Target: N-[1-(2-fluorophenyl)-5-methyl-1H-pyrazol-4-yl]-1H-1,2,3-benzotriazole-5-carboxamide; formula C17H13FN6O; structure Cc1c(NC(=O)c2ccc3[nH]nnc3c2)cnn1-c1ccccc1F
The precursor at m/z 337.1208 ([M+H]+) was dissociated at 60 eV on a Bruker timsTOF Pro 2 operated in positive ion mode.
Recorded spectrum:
Abundant (> 30 %)	118.029 90.034
Less abundant (5–30 %)	136.056 148.056 95.030 128.050 146.038 122.041
Low abundance (≤ 5 %)	101.039 135.048 82.053 81.045
